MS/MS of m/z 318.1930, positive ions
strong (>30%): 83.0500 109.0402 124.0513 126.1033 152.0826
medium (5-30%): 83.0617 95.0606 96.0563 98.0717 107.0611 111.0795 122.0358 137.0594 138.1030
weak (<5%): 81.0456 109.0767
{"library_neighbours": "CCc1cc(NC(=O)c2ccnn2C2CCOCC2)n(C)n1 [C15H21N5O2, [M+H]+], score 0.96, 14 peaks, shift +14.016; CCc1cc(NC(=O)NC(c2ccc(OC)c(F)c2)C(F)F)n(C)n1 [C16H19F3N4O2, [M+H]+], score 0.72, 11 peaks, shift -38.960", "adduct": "[M+H]+", "neutral_mass": "317.1852", "formula": "C16H23N5O2", "fragments": "152.0826 C7H10N3O+, 126.1033 C6H12N3+, 124.0513 C5H6N3O+, 109.0402 C5H5N2O+, 83.0500 C5H7O+", "smiles": "CCc1cc(NC(=O)c2cc(C)nn2C2CCOCC2)n(C)n1", "name": "N-(3-ethyl-1-methyl-1H-pyrazol-5-yl)-3-methyl-1-(oxan-4-yl)-1H-pyrazole-5-carboxamide", "instrument": "Bruker timsTOF Pro 2", "collision_energy": "60 eV", "ccs": "188.9"}
